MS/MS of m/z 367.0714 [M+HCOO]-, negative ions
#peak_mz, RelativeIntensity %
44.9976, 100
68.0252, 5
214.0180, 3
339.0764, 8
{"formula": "C13H14N4O4S", "fragments": "68.0252 C2H2N3-; 44.9976 CHO2-", "smiles": "c1(C(=O)OC)ccc(S(=O)(=O)N2CC(n3ccnn3)C2)cc1", "instrument": "Orbitrap ID-X, MSn scans merged into one pseudo-MS2", "collision_energy": "NCE 15/20/40/60 merged"}
